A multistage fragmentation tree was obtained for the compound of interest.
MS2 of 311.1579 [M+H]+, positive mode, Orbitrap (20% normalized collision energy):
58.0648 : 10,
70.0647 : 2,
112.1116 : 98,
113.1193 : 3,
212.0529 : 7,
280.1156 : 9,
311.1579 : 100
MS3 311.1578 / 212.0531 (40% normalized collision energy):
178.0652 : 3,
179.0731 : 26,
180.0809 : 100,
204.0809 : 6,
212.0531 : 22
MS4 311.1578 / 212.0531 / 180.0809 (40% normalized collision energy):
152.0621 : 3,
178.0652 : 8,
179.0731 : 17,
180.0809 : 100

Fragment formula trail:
C19H23N2S+, minus C6H13N gives C13H10NS+, minus S gives C13H10N+
Q: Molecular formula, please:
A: C19H22N2S
Q: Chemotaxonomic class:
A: Benzothiazines / Phenothiazines
Q: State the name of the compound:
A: Pecazine
Q: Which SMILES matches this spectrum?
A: CN1CCCC(CN2c3ccccc3Sc3ccccc32)C1
